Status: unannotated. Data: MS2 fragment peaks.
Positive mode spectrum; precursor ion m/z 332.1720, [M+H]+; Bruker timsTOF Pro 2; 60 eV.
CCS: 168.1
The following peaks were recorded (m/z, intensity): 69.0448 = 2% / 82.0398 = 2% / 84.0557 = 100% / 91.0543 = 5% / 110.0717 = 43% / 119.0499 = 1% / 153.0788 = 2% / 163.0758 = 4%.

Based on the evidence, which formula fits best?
C16H21N5O3
Structure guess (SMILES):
CC(NC(=O)NCCc1ccc2c(c1)OCCO2)c1nncn1C
